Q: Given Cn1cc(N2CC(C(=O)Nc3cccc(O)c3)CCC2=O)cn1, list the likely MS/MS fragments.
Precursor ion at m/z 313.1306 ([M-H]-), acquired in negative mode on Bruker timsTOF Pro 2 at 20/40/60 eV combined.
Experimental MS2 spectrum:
Mass | Intensity
313.1316 | 100
108.0455 | 37
190.0886 | 10
195.1019 | 7
69.0353 | 6
121.0653 | 5
268.1219 | 3
Ion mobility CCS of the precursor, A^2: 185.5
